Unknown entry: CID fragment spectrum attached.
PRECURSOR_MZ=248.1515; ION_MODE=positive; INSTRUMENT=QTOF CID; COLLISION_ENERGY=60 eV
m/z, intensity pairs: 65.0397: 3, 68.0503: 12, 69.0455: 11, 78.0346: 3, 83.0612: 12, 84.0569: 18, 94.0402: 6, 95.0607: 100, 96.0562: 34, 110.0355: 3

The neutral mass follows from [M+H]+ as 248.1515 - 1.0073 = 247.1442 Da.
There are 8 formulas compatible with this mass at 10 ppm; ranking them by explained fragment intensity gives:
C12H17N5O +3.7 ppm, 100%
C9H18FN5O2 -0.9 ppm, 97%
C10H22N3O2P -3.0 ppm, 94%
C9H21N5OS -9.9 ppm, 94%
C11H21NO5 +9.1 ppm, 31%
C12H17N5O explains the most fragment signal, so it is taken as the formula (+3.7 ppm, 7 rings plus double bonds).
Which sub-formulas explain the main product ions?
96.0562 C4H6N3+, loss of C8H12N2O
95.0607 C5H7N2+, loss of C7H11N3O
84.0569 C3H6N3+, loss of C9H12N2O
83.0612 C4H7N2+, loss of C8H11N3O
69.0455 C3H5N2+, loss of C9H13N3O
Bond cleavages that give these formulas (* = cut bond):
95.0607 *Cn1cc(C)cn1
84.0569 *Nc1ccnn1*
83.0612 *n1cc(C)cn1
We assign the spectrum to 2-(4-methyl-1H-pyrazol-1-yl)-N-[1-(propan-2-yl)-1H-pyrazol-5-yl]acetamide, formula C12H17N5O, SMILES Cc1cnn(CC(=O)Nc2ccnn2C(C)C)c1.
